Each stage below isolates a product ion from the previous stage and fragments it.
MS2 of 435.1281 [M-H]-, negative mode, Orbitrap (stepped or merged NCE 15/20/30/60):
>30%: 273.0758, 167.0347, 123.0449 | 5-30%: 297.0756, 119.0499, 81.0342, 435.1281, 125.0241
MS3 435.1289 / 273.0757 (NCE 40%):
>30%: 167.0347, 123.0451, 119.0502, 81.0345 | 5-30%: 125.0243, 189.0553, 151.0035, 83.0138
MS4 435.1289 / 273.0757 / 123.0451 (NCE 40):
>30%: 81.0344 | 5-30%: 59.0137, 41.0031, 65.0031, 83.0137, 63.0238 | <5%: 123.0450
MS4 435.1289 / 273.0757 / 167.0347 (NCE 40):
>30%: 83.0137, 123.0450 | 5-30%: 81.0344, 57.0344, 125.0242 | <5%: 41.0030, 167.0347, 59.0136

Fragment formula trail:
C21H23O10-, minus C6H10O5 gives C15H13O5-, minus C8H6O3 gives C7H7O2-
C21H23O10-, minus C6H10O5 gives C15H13O5-, minus C7H6O gives C8H7O4-
Formula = C21H24O10
Smiles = O=C(CCc1ccc(O)cc1)c1c(O)cc(OC2OC(CO)C(O)C(O)C2O)cc1O
Name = Trilobatin
